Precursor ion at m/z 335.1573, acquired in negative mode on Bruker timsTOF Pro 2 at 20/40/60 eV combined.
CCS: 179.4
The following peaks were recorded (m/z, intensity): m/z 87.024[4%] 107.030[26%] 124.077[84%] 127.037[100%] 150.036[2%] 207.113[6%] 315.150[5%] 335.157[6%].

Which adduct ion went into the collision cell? [M-H]-. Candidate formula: C18H22F2N2O2. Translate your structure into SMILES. O=C(Cc1cc(F)ccc1F)NC1CCCC(C(=O)NC2CC2)C1.
